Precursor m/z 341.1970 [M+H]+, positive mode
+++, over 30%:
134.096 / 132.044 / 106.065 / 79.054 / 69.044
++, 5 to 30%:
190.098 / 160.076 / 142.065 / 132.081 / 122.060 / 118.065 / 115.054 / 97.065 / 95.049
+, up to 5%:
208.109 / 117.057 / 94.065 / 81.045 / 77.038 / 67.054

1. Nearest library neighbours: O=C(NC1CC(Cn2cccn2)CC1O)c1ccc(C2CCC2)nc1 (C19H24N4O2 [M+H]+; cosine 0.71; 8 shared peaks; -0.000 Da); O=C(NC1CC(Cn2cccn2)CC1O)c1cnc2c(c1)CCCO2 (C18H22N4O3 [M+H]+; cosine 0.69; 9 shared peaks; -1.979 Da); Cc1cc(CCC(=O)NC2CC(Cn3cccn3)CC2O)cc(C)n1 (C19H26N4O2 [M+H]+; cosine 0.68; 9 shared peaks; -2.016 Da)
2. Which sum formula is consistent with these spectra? C19H24N4O2
3. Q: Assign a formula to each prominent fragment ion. 160.076 C10H10NO+, 134.096 C9H12N+, 132.081 C9H10N+, 132.044 C8H6NO+, 106.065 C7H8N+, 95.049 C6H7O+, 79.054 C6H7+, 69.044 C3H5N2+
4. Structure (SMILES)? O=C(NC1CC(Cn2cccn2)CC1O)N1CCCc2ccccc21
5. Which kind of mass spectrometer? Orbitrap ID-X
6. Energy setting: 60% (normalized)
